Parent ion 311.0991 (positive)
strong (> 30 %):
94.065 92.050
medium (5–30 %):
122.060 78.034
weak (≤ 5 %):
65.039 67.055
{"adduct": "[M+H]+", "candidate_formulas": "C15H13F3N2O2 (-3.5 ppm), C7H15ClF4N6O (-4.4 ppm), C14H21Cl2FO2 (+5.0 ppm); 59 CHNOPSFCl formulas within 10 ppm", "formula": "C15H13F3N2O2", "smiles": "FC(F)(F)c1ccccc1NC(=O)COc1ccc(C)cn1", "instrument": "Bruker timsTOF Pro 2", "collision_energy": "60 eV", "ccs": "162.4"}
